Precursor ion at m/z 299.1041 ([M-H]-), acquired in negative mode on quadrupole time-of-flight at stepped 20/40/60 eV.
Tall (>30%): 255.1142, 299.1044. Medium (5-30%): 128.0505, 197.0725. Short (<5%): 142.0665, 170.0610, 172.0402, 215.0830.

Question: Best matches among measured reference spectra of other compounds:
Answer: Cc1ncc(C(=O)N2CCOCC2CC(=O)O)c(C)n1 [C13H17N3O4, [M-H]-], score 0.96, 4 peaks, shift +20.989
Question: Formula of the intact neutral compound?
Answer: C16H16N2O4
Question: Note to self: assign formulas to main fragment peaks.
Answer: 255.1142 C15H15N2O2-, 197.0725 C12H9N2O-, 128.0505 C9H6N-
Question: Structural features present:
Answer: carboxylic acid; amide; benzene ring; pyridine; morpholine
Question: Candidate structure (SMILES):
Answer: O=C(O)CC1COCCN1C(=O)c1ccc2ncccc2c1
